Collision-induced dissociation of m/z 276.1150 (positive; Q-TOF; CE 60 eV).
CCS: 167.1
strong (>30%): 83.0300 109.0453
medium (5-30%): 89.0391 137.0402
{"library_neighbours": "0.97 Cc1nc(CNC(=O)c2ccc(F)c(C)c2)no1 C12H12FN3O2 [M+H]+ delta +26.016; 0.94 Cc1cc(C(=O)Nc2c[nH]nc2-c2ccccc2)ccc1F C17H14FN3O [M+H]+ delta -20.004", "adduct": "[M+H]+", "candidate_formulas": "C14H14FN3O2 (+2.6 ppm), C12H19FNO3P (-3.4 ppm), C9H20F2NO4P (-7.6 ppm), C7H19F2N5S2 (+9.9 ppm); 23 CHNOPSFCl formulas within 10 ppm", "formula": "C14H14FN3O2", "precursor_ion": "C14H15FN3O2+", "diagnostic_ions": "109.0453 = fluorobenzyl", "smiles": "Cc1cc(F)cc(C(=O)NCc2nnc(C3CC3)o2)c1"}
